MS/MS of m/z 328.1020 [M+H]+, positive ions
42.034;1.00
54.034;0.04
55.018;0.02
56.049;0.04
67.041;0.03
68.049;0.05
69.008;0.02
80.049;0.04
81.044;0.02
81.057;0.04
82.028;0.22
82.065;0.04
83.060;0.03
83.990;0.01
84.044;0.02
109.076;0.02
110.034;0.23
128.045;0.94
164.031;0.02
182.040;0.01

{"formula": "C13H12F3N5O2", "smiles": "C1C(Oc2ccnc(C(F)(F)F)c2)CN1C(=O)c1cn(C)nn1", "instrument": "Orbitrap ID-X", "collision_energy": "NCE 60%"}
